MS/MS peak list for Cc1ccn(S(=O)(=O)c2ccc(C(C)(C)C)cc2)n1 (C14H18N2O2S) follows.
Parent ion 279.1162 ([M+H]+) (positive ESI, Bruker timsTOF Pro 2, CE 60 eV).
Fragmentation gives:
LARGE (>30%)	77.0387 [C6H5+] / 91.0544 / 105.0703 / 117.0702 [C9H9+]
MEDIUM (5-30%)	65.0393 / 79.0543 [C6H7+] / 103.0544 / 115.0547 [C9H7+]
SMALL (<5%)	93.0701 / 131.0861 [C10H11+]
